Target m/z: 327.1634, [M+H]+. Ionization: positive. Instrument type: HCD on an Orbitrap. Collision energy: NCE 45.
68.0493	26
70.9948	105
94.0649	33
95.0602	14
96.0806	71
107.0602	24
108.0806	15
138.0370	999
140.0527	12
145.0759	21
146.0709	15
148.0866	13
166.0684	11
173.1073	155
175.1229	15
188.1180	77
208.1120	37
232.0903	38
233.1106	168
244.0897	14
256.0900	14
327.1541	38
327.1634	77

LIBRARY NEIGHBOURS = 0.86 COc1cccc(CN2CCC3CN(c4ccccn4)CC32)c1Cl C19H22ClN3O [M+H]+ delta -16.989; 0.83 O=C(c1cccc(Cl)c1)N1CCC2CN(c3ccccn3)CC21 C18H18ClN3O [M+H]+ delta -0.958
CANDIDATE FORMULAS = C18H22N4S (-1.2 ppm), C12H21F3N4O3 (-1.4 ppm), C15H20F2N4O2 (+2.1 ppm); 18 CHNOPSFCl formulas within 5 ppm
FORMULA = C18H22N4S
FRAGMENTS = 233.1106 C13H17N2S+; 173.1073 C11H13N2+; 138.0370 C7H8NS+
NAME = 2-{1-[(2-cyclopropyl-1,3-thiazol-4-yl)methyl]-octahydropyrrolo[2,3-c]pyrrol-5-yl}pyridine
SMILES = c1ccc(N2CC3CCN(Cc4csc(C5CC5)n4)C3C2)nc1
